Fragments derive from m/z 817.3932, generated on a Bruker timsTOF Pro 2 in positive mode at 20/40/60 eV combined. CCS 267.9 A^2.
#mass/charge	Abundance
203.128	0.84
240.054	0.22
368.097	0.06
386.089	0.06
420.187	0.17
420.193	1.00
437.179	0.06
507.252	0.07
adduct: [2M+Na]+
formula: C20H24FN7O
fragments: 240.054 C11H8FN3NaO+
rdbe: 12
name: 3-{1-[(4-fluorophenyl)methyl]-1H-pyrazol-5-yl}-1-[1-(1-methyl-1H-pyrazol-4-yl)piperidin-3-yl]urea
smiles: c1cc(Cn2nccc2NC(=O)NC2CCCN(c3cnn(C)c3)C2)ccc1F
